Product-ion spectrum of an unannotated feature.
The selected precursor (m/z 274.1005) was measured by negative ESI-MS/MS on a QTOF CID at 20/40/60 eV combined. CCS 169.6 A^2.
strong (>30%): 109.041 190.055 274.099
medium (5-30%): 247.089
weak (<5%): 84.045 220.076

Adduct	[M-H]-
Formula	C14H14FN3O2
Smiles	Cc1cc(F)cc(C(=O)NCc2nnc(C3CC3)o2)c1
